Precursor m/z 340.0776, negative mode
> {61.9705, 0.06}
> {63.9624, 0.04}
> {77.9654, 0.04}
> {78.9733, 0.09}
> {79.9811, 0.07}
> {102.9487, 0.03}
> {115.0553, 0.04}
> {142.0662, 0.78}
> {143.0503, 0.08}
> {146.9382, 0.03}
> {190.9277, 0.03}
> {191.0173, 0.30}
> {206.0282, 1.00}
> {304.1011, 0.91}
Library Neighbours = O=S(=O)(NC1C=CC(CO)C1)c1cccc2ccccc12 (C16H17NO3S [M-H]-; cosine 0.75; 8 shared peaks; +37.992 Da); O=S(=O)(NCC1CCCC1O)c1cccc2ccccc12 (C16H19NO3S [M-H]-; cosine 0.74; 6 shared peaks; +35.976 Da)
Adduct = [M+Cl]-
Candidate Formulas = C16H19NO3S (-1.2 ppm), C17H12FN5 (+1.7 ppm), C9H19N7OS2 (-3.4 ppm), C11H22F3NOS2 (-4.2 ppm), C13H20FNO4S (-4.9 ppm); 20 CHNOPSFCl formulas within 5 ppm
Formula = C16H19NO3S
Fragments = 304.1011 C16H18NO3S-, 206.0282 C10H8NO2S-, 191.0173 C10H7O2S-
Groups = alcohol, sulfonamide, benzene ring
Smiles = O=S(=O)(NCC1(O)CCCC1)c1ccc2ccccc2c1
Instrument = Orbitrap ID-X, MSn scans merged into one pseudo-MS2
Collision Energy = stepped or merged NCE 15/20/40/60
